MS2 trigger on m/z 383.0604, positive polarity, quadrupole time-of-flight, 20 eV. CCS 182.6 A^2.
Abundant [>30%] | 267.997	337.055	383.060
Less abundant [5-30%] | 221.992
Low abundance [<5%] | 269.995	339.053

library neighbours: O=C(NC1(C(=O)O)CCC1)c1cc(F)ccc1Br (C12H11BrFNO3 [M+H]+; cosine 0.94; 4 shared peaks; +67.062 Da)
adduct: [M+H]+
neutral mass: 382.0528
formula: C16H19BrN2O4
smiles: O=C(O)C1CCN(CC(=O)N2CCOCC2)c2ccc(Br)cc21
